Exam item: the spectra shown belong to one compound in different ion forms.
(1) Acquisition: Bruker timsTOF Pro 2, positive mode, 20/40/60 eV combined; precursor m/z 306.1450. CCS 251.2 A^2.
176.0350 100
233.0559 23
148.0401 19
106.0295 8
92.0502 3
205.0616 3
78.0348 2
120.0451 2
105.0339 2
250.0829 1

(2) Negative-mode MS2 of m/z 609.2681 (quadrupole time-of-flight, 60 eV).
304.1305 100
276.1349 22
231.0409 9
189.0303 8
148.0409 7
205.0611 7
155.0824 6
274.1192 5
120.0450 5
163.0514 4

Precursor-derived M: 305.1377 from 306.1450 as [M+H]+; 305.1377 from 609.2681 as [2M-H]-.
{"formula": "C15H19N3O4", "fragments": "from the [2M-H]- precursor, 304.1305 C15H18N3O4-, 276.1349 C14H18N3O3-, 231.0409 C11H7N2O4-, 189.0303 C9H5N2O3-, 148.0409 C8H6NO2-", "smiles": "CC(C)(C)NC(=O)CNC(=O)c1ccc2c(c1)NC(=O)CO2"}
